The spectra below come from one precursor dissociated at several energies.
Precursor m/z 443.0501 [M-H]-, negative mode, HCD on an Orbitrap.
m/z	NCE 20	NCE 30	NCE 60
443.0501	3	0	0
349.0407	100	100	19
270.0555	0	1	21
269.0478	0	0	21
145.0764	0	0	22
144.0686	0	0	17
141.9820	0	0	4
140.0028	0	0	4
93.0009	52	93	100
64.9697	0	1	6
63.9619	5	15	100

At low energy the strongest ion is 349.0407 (C16H14ClN2O3S-), but at high energy 93.0009 (C2H5O2S-) outgrows it.
{"fragments": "349.0407 C16H14ClN2O3S-, 145.0764 C9H9N2-, 144.0686 C9H8N2-, 93.0009 C2H5O2S-, 63.9619 O2S-", "formula": "C18H21ClN2O5S2", "smiles": "c1cc2c(cc1NS(=O)(=O)c1cc(Cl)ccc1OC)CCCN2S(=O)(=O)CC"}
